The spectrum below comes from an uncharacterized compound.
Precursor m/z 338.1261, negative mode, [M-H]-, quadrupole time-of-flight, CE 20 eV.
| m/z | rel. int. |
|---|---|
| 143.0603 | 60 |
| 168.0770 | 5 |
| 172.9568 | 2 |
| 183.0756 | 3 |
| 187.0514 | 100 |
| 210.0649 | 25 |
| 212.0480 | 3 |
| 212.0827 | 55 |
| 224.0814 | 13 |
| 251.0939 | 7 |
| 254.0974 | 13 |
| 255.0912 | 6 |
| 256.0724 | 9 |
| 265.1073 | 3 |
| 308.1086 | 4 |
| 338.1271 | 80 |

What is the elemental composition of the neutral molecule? C17H17N5O3
Give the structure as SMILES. Cc1noc(C2COCCN2C(=O)c2cc(-c3ccccc3)[nH]n2)n1
Name: 3-(3-methyl-1,2,4-oxadiazol-5-yl)-4-(5-phenyl-1H-pyrazole-3-carbonyl)morpholine
